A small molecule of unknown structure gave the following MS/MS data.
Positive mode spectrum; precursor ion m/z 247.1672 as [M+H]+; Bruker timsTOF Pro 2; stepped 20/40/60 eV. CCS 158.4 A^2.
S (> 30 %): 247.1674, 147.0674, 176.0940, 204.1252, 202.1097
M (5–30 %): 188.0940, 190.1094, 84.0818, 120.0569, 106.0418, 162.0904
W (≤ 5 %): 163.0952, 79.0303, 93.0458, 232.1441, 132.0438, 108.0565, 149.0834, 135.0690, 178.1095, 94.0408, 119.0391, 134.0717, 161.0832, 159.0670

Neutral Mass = 246.1593
Formula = C12H18N6
Rdbe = 7
Groups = tertiary amine; aniline nitrogen; pyrazole; pyrimidine
Smiles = Cc1nc(N2CC(N(C)C)C2)c2cnn(C)c2n1
Name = 1-{1,6-dimethyl-1H-pyrazolo[3,4-d]pyrimidin-4-yl}-N,N-dimethylazetidin-3-amine
